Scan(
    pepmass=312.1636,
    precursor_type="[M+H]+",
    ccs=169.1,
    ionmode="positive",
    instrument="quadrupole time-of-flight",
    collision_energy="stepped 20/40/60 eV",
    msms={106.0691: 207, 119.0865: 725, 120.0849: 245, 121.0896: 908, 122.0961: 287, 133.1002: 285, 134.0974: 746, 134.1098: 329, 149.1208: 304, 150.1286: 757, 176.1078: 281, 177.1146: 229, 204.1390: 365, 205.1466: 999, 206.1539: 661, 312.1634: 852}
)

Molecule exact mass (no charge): 311.1555
Write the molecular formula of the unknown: C16H25NO3S
Key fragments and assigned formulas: 205.1466 C13H19NO+; 150.1286 C10H16N+; 134.0974 C9H12N+; 121.0896 C8H11N+; 119.0865 C9H11+
Index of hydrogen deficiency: 5
Predicted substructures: amide, sulfone, benzene ring
Putative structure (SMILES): CCN(C(=O)C(C)S(=O)(=O)C(C)C)c1cc(C)cc(C)c1
